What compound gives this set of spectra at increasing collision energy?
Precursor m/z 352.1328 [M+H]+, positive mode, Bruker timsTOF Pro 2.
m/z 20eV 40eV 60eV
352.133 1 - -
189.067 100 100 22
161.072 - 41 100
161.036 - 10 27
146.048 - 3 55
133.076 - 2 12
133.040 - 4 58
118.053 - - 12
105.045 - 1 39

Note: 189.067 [C10H9N2O2+] is the top peak at low CE, replaced by 161.072 [C9H9N2O+] once the energy is high.
- Can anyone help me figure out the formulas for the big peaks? 189.067 C10H9N2O2+; 161.072 C9H9N2O+; 146.048 C8H6N2O+; 133.076 C8H9N2+; 133.040 C7H5N2O+; 118.053 C7H6N2+; 105.045 C6H5N2+
- Formula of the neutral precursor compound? C16H21N3O4S
- SMILES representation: CCn1c(=O)[nH]c2ccc(C(=O)N3CC(C)S(=O)(=O)C(C)C3)cc21
- Name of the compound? 4-(3-ethyl-2-oxo-2,3-dihydro-1H-1,3-benzodiazole-5-carbonyl)-2,6-dimethyl-1lambda6-thiomorpholine-1,1-dione
